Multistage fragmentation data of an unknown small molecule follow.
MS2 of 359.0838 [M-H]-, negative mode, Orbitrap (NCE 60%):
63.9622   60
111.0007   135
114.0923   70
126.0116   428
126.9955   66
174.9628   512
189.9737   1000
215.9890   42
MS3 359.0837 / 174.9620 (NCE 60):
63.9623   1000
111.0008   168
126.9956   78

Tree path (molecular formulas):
C15H20ClN2O4S-, minus C9H16N2O2 gives C6H4ClO2S-
Q: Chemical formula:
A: C15H21ClN2O4S
Q: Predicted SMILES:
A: CC(NS(=O)(=O)c1ccc(Cl)cc1)C(=O)NCC1(O)CCCC1
